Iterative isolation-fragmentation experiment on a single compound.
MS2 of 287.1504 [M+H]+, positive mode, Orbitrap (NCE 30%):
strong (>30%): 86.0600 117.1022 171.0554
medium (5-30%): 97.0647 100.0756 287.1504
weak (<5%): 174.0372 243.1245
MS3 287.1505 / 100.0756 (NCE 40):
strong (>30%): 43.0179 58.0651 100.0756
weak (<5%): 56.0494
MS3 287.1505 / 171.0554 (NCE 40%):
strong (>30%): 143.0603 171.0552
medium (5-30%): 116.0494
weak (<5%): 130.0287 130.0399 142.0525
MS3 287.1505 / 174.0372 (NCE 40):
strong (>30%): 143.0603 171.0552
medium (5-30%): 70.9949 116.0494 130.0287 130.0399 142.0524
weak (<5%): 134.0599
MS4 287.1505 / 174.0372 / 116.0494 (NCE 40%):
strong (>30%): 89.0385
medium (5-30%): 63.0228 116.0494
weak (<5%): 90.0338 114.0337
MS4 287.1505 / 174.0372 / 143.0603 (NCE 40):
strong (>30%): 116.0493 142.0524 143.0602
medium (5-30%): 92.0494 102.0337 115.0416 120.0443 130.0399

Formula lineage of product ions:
C15H19N4O2+, minus C10H9N3O gives C5H10NO+
C15H19N4O2+, minus C5H12N2O gives C10H7N2O+
{"formula": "C15H18N4O2", "smiles": "CC(=O)NCCN(C)C(=O)c1ccccc1-c1ncc[nH]1"}
